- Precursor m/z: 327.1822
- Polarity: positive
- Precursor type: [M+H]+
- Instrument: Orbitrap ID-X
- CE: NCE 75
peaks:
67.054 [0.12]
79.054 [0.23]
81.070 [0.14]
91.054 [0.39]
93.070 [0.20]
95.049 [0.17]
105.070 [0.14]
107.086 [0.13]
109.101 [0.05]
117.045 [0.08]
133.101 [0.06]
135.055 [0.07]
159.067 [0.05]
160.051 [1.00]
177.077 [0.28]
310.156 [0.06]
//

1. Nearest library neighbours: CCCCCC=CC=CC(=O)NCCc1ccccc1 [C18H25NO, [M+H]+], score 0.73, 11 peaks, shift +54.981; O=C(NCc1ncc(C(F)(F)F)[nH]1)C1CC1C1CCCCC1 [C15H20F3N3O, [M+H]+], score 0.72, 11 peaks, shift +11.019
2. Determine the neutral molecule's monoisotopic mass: 326.1743
3. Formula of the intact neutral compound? C18H22N4O2
4. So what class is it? Pyrrolopyridines
5. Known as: Peficitinib
6. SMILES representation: NC(=O)c1cnc2[nH]ccc2c1NC1C2CC3CC1CC(O)(C3)C2
